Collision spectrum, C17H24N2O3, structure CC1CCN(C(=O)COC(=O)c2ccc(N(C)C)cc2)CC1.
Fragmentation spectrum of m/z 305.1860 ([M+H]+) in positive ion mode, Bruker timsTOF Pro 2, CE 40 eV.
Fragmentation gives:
SHORT, <5%:
69.0572 [C4H7N+] 79.0542 [C6H7+] 83.0855 [C6H11+] 106.0653 [C7H8N+] 110.0963 [C7H12N+]
MEDIUM, 5-30%:
96.0811 [C6H10N+] 97.0885 [C6H11N+] 98.0967 [C6H12N+] 120.0808 [C8H10N+] 126.0917 [C7H12NO+] 151.0628 [C8H9NO2+] 166.0862 [C9H12NO2+] 192.0667 [C10H10NO3+]
TALL, >30%:
111.1047 [C7H13N+] 134.0605 [C8H8NO+] 148.0764 [C9H10NO+]
Ion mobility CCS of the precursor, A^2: 188.2
